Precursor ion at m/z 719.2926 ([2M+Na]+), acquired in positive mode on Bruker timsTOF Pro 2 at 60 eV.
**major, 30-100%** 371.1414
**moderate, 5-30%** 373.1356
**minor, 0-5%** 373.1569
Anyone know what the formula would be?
C18H24N2O3S
